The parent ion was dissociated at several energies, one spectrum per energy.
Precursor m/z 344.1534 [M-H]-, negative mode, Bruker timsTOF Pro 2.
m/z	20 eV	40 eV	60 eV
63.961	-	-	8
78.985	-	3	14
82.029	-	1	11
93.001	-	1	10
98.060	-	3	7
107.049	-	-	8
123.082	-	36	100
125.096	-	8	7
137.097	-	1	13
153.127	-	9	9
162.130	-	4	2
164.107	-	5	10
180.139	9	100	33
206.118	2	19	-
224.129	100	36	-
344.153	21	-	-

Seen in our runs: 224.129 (C12H18NO3-) tops the low-energy scan, 123.082 (C8H11O-) tops the high-energy scan.
Q: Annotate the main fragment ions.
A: 224.129 C12H18NO3-; 206.118 C12H16NO2-; 180.139 C11H18NO-; 137.097 C9H13O-; 123.082 C8H11O-; 82.029 C4H4NO-; 78.985 CH3O2S-
Q: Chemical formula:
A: C16H27NO5S
Q: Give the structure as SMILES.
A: CC(CS(C)(=O)=O)N(C(=O)CC1(CC(=O)O)CCCC1)C1CC1
Q: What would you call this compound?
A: 2-(1-{[cyclopropyl(1-methanesulfonylpropan-2-yl)carbamoyl]methyl}cyclopentyl)acetic acid
